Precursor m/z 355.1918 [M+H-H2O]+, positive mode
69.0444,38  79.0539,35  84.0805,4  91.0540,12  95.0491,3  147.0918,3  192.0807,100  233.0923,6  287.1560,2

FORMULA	C23H24N4O
PRECURSOR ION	C23H23N4+
GROUPS	alcohol; secondary amine; nitrile; benzene ring; pyrazole
SMILES	N#Cc1ccccc1-c1ccc(CNC2CC(Cn3cccn3)CC2O)cc1
INSTRUMENT	Orbitrap ID-X
COLLISION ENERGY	45% (normalized)
